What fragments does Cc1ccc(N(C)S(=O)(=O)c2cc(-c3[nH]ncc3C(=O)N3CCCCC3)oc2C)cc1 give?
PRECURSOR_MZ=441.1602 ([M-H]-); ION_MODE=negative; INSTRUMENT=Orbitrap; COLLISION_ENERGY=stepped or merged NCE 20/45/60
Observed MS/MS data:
-----
120.0813=7 = C8H10N-
144.0321=12
145.0399=26
172.0271=59
173.0353=5
176.0709=15
204.0770=8 = C10H10N3O2-
256.1086=5 = C14H14N3O2-
257.1164=100
258.1240=9 = C14H16N3O2-
272.1035=7
441.1603=84 = C22H25N4O4S-
-----
